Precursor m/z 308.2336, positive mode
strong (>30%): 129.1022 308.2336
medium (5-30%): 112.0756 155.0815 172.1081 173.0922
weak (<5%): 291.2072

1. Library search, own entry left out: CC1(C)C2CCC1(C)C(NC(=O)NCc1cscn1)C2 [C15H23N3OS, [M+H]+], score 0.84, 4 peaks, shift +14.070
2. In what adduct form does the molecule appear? [M+H]+
3. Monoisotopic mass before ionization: 307.2260
4. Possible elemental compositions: C10H29N9S (-1.1 ppm), C17H29N3O2 (+1.1 ppm), C14H30FN3O3 (-2.6 ppm), C15H34NO3P (-4.3 ppm); 6 CHNOPSFCl formulas within 5 ppm
5. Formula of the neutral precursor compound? C17H29N3O2
6. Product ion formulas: 291.2072 C17H27N2O2+, 172.1081 C7H14N3O2+, 155.0815 C7H11N2O2+, 129.1022 C6H13N2O+, 112.0756 C6H10NO+
7. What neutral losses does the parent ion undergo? H3N (ammonia) to 291.2072
8. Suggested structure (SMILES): CC1CN(C(=O)NC2CCC3CCCCC3C2)CC1C(N)=O
9. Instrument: Orbitrap ID-X
10. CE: NCE 20
